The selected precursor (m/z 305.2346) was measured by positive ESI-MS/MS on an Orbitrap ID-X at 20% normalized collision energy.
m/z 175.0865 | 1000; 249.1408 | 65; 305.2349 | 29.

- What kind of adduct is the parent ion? [M+H]+
- Uncharged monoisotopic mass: 304.2263
- Which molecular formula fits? C17H28N4O
- Assign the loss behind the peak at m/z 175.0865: C7H18N2
- Connectivity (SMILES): CCN(CC)CCCNCc1ccc2c(c1)n(C)c(=O)n2C
